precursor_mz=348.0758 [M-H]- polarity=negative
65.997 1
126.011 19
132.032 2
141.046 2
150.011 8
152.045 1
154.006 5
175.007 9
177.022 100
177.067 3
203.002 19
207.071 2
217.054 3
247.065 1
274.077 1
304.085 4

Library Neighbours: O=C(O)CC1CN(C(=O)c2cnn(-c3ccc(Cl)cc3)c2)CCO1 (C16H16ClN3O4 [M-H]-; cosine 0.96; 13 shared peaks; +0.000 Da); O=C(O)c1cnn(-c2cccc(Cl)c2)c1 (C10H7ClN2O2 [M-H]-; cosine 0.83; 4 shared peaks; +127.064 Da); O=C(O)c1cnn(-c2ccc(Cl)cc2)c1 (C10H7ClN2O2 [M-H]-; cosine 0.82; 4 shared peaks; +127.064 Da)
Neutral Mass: 349.0829
Candidate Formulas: C16H16ClN3O4 (+0.4 ppm), C12H20ClN5OS2 (+9.4 ppm), C18H12FN5S (+9.5 ppm); 101 CHNOPSFCl formulas within 10 ppm
Formula: C16H16ClN3O4
Smiles: O=C(O)CC1CN(C(=O)c2cnn(-c3cccc(Cl)c3)c2)CCO1
Instrument: Bruker timsTOF Pro 2
Collision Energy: 40 eV
Ccs: 179.7
